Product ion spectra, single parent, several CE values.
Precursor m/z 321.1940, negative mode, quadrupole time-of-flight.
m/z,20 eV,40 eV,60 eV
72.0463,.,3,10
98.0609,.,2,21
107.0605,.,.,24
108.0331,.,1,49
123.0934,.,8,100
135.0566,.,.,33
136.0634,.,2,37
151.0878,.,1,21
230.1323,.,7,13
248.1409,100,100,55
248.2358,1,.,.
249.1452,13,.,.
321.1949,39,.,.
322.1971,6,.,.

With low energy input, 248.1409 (C13H18N3O2-) is the prominent product ion; with high energy input, 123.0934 (C7H11N2-) is.
Which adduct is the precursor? [M-H]-
Top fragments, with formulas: 248.1409 C13H18N3O2-, 230.1323 C13H16N3O-, 151.0878 C8H11N2O-, 136.0634 C7H8N2O-, 135.0566 C7H7N2O-, 123.0934 C7H11N2-, 108.0331 C5H4N2O-, 107.0605 C6H7N2-
Which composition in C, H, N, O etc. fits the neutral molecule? C16H26N4O3
Best-matching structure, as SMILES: CNC(=O)CC1(O)CCCN(C(=O)c2c[nH]nc2C(C)(C)C)C1
